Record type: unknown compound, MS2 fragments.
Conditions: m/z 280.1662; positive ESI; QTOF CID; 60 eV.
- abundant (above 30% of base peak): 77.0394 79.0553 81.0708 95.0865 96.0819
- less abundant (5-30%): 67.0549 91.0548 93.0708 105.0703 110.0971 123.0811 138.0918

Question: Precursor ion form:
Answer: [M+H]+
Question: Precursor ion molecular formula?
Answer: C14H22N3O3+
Question: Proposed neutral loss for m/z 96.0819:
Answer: C8H12N2O3
Question: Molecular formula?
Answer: C14H21N3O3
Question: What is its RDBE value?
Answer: 6
Question: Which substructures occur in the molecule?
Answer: carboxylic acid; amide; piperidine; imidazole
Question: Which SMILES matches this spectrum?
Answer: O=C(O)CCC1CCCN(C(=O)CCn2ccnc2)C1
